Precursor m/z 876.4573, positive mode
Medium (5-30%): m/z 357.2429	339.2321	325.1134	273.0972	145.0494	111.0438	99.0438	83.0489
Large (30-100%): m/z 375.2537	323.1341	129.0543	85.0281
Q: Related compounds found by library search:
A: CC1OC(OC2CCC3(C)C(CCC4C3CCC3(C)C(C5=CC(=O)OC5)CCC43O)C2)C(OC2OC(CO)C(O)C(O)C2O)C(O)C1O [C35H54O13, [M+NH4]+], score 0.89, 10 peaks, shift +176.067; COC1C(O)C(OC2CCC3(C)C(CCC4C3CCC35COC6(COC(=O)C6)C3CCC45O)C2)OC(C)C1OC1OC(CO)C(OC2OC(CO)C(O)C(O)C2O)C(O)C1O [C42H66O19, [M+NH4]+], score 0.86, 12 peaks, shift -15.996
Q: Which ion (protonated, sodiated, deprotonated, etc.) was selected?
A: [M+NH4]+
Q: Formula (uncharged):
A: C42H66O18
Q: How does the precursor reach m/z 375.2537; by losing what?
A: C19H35NO14
Q: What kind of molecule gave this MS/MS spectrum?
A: Lipids and lipid-like molecules > Steroids and steroid derivatives > Steroid lactones
Q: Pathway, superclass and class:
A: Terpenoids > Steroids > Cardenolides
Q: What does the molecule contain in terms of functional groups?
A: lactone; alcohol; methoxy; glycoside; steroid-type tetracycle
Q: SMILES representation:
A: COC1C(O)C(OC2CCC3(C)C(CCC4C3CCC3(C)C(C5=CC(=O)OC5)CCC43O)C2)OC(C)C1OC1OC(COC2OC(CO)C(O)C(O)C2O)C(O)C(O)C1O
Q: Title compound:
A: Thevetin B
Q: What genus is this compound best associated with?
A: Thevetia
Q: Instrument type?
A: Orbitrap ID-X
Q: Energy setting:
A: merged NCE 15/20/60
